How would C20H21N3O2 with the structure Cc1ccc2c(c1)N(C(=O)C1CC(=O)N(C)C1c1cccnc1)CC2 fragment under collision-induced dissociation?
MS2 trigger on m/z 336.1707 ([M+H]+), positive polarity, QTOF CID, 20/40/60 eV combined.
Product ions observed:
336.1709, 1.00 | 121.0768, 0.89 | 142.0658, 0.32 | 80.0496, 0.16 | 160.0759, 0.16 | 118.0658, 0.12 | 132.0813, 0.11 | 134.0969, 0.10 | 117.0574, 0.08 | 115.0545, 0.07 | 175.0866, 0.06 | 216.1025, 0.05 | 223.1235, 0.05 | 116.0516, 0.04 | 108.0448, 0.03
Collision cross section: 190.9
